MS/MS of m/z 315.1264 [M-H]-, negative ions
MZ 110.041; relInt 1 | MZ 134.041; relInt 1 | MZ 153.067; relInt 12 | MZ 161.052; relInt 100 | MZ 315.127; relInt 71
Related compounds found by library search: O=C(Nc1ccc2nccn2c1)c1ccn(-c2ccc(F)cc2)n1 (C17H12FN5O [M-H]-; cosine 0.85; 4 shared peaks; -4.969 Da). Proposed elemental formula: C16H17FN4O2. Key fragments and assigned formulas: 161.052 C9H6FN2-; 153.067 C7H9N2O2-. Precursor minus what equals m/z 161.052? C7H10N2O2. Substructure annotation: amide, lactam, benzene ring, imidazole, aryl fluoride. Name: 5-fluoro-2-(1H-imidazol-1-yl)-N-(2-methyl-6-oxopiperidin-3-yl)benzamide. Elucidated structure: CC1NC(=O)CCC1NC(=O)c1cc(F)ccc1-n1ccnc1. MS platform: Bruker timsTOF Pro 2. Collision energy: 20 eV. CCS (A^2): 171.2.
